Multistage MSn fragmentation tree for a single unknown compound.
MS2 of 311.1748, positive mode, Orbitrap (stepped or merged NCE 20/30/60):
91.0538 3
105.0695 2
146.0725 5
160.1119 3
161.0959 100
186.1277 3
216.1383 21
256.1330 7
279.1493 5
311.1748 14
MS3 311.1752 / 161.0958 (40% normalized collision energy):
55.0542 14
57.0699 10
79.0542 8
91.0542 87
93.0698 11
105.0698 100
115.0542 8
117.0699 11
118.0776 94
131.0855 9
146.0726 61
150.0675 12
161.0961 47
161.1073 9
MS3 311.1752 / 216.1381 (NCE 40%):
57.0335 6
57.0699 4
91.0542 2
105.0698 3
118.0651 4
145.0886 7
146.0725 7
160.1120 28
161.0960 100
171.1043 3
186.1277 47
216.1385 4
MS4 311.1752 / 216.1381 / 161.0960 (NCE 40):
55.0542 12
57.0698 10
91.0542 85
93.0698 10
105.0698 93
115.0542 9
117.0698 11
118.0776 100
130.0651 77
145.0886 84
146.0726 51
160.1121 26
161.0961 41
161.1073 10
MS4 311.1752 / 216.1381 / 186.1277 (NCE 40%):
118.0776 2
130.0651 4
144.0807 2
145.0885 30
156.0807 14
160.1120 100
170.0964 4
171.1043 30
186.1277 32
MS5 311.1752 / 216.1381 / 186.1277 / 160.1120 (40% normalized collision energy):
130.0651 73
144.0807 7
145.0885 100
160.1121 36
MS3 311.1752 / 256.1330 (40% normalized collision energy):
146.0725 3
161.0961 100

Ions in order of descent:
C19H23N2O2+, minus C8H10N2O gives C11H13O+
C19H23N2O2+, minus C5H5NO gives C14H18NO+, minus C3H5N gives C11H13O+
C19H23N2O2+, minus C5H5NO gives C14H18NO+, minus CH2O gives C13H16N+, minus C2H2 gives C11H14N+
C19H23N2O2+, minus C3H5N gives C16H18NO2+
Precursor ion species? [M+H]+. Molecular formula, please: C19H22N2O2. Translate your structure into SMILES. N1(C(=O)c2ccc(C(C)(C)C)cc2)CC(Oc2ccncc2)C1.
